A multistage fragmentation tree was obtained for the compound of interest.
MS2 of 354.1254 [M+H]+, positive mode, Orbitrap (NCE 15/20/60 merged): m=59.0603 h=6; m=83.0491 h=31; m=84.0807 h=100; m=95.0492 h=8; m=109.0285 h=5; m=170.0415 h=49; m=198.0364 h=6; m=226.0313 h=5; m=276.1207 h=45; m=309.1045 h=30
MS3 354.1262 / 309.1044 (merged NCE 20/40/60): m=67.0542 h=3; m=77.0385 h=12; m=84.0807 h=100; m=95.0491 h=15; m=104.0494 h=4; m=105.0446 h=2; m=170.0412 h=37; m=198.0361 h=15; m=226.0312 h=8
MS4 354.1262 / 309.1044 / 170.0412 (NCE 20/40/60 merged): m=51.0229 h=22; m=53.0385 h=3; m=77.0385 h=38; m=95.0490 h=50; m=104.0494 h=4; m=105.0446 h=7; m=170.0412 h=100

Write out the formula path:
C16H18F2N3O4+, minus CH3NO gives C15H15F2N2O3+, minus C7H9NO2 gives C8H6F2NO+
formula	C16H17F2N3O4
smiles	NC(=O)C1(NC(=O)CN2C(=O)C(F)(F)Oc3ccccc32)CCCC1
